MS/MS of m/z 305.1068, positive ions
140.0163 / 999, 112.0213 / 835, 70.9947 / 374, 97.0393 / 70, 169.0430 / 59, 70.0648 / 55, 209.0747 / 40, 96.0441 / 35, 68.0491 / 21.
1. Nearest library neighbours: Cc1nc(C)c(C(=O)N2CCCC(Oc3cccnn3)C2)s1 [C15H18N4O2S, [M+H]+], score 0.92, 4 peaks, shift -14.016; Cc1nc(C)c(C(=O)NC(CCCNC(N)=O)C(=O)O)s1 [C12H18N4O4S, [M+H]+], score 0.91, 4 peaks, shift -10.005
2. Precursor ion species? [M+H]+
3. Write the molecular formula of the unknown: C14H16N4O2S
4. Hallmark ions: 70.0648 = pyrrolinium (proline/pyrrolidine immonium)
5. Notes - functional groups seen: amide; pyrrolidine; thiazole
6. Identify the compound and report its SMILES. Cc1nc(C)c(C(=O)N2CCC(Oc3cnccn3)C2)s1
7. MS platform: Orbitrap ID-X
8. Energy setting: NCE 60%
